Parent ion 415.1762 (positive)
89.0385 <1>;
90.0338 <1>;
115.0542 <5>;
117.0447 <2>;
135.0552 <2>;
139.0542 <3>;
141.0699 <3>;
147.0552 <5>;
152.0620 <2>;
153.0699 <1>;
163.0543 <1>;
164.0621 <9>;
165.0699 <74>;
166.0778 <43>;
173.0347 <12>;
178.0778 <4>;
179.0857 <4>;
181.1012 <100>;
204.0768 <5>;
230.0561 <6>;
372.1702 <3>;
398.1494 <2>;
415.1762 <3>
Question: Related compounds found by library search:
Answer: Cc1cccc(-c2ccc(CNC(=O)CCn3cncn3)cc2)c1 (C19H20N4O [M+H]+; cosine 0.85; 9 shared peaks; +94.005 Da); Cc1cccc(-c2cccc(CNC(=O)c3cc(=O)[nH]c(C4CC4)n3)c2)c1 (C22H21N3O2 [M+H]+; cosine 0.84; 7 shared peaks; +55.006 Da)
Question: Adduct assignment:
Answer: [M+H]+
Question: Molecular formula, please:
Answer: C24H22N4O3
Question: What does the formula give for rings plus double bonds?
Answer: 16
Question: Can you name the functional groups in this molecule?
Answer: imide, urea, benzene ring
Question: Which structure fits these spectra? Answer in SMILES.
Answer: c1cc(C)ccc1-c1cccc(CNC(=O)Nc2cccc(N3C(=O)CNC3=O)c2)c1
Question: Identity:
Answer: 1-[3-(2,5-dioxoimidazolidin-1-yl)phenyl]-3-({4'-methyl-[1,1'-biphenyl]-3-yl}methyl)urea
Question: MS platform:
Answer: Orbitrap ID-X, MSn scans merged into one pseudo-MS2
Question: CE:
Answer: NCE 15/20/40/60 merged
